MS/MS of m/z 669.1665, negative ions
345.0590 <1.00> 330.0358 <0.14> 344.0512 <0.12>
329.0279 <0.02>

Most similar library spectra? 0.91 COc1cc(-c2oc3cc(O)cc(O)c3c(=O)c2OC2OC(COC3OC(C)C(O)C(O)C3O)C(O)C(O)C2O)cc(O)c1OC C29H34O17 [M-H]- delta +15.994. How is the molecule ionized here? [M-H]-. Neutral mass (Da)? 670.1745. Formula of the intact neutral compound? C29H34O18. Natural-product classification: Shikimates and Phenylpropanoids / Flavonoids / Flavonols. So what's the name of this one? Spinacetin 3-gentiobioside. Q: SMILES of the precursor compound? C1(O)C(COC2OC(CO)C(O)C(O)C2O)OC(Oc2c(-c3ccc(O)c(OC)c3)oc3cc(O)c(OC)c(O)c3c2=O)C(O)C1O. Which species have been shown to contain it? Spinacia oleracea. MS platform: Orbitrap ID-X. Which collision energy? 30% (normalized).
